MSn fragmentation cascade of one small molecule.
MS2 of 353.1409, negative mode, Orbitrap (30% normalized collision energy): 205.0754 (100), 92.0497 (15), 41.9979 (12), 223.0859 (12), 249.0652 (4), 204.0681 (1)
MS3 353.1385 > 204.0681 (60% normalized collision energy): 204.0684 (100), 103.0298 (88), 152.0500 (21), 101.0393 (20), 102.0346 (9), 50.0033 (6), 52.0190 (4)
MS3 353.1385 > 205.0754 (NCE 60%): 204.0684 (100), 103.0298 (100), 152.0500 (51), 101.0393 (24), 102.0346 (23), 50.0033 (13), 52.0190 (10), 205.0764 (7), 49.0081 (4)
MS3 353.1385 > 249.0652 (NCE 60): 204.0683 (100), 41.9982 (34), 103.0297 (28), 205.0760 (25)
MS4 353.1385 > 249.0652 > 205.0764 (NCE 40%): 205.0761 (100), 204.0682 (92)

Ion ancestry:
C22H17N4O- -(C8H9N2O)-> C14H8N2-
{"adduct": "[M-H]-", "formula": "C22H18N4O", "smiles": "O=C(NCCc1ccncc1)c1cc(-c2ccccn2)nc2ccccc12", "name": "2-(pyridin-2-yl)-N-[2-(pyridin-4-yl)ethyl]quinoline-4-carboxamide"}
